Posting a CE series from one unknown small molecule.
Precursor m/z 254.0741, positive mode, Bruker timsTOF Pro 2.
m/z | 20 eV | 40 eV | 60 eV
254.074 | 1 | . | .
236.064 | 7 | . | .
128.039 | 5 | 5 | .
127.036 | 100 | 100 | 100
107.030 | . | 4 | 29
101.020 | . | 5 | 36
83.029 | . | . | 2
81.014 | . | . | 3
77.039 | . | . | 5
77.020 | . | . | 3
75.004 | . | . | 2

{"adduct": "[M+H]+", "formula": "C11H9F2N3O2", "smiles": "Cc1c(C(=O)O)nnn1Cc1ccc(F)cc1F"}
